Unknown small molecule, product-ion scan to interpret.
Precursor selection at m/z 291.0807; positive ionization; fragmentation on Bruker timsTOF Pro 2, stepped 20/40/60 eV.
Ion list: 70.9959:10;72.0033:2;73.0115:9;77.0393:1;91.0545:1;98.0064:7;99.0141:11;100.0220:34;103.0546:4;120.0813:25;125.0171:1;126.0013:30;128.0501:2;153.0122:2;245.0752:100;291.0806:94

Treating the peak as [M+H]+ leaves a neutral of 291.0807 - 1.0073 = 290.0734 Da.
Got 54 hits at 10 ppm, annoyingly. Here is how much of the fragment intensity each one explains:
C11H15FN2O4S -0.8 ppm, 49%
C6H16ClFN6O2S +2.1 ppm, 75%
C14H14N2O3S +3.1 ppm, 92%
C8H15N6O2PS +6.7 ppm, 51%
Fragment-based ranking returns C14H14N2O3S; error = +3.1 ppm, RDBE = 9.
Key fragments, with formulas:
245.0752 C13H13N2OS+, loss of formic acid (or H2O + CO) (CH2O2)
126.0013 C5H4NOS+, loss of C9H11NO2
120.0813 C8H10N+, loss of C6H5NO3S; phenylalanine immonium
103.0546 C8H7+, loss of C6H8N2O3S
100.0220 C4H6NS+, loss of C10H9NO3
99.0141 C4H5NS+, loss of C10H10NO3
98.0064 C4H4NS+, loss of C10H11NO3
Candidate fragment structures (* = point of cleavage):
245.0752 *C(Cc1ccccc1)NC(=O)c1scnc1C
126.0013 *C(=O)c1scnc1C
120.0813 *NC(*)Cc1ccccc1
103.0546 *C(*)Cc1ccccc1
All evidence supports C14H14N2O3S with the connectivity Cc1ncsc1C(=O)NC(Cc1ccccc1)C(=O)O.
